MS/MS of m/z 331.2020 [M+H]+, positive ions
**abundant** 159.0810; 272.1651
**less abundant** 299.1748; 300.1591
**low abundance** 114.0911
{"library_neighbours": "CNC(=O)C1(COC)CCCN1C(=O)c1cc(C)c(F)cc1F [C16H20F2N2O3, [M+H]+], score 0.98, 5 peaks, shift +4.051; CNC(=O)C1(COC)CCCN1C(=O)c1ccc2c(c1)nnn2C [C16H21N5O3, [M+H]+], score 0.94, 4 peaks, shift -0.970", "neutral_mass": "330.1943", "formula": "C19H26N2O3", "fragments": "300.1591 C18H22NO3+; 299.1748 C18H23N2O2+; 272.1651 C17H22NO2+; 159.0810 C11H11O+", "groups": "amide, methoxy, benzene ring, pyrrolidine", "smiles": "C1CCC1c1cccc(C(=O)N2CCCC2(COC)C(=O)NC)c1", "instrument": "Bruker timsTOF Pro 2", "collision_energy": "20 eV", "ccs": "183.2"}
